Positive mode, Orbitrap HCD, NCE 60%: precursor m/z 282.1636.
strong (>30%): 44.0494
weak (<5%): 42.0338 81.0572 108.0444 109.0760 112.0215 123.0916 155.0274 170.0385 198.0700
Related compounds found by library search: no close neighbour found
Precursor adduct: [M+H]+
Candidate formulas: C14H23N3OS (+0.5 ppm), C13H25ClFNO2 (+1.9 ppm), C12H25FNO3P (+2.5 ppm), C11H21F2N3O3 (+4.4 ppm), C9H18F3N7 (-4.5 ppm); 6 CHNOPSFCl formulas within 5 ppm
Which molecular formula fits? C14H23N3OS
Major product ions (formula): 44.0494 C2H6N+
SMILES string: CCCCCCOc1nsnc1C1=CCCN(C)C1
Proposed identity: Xanomeline
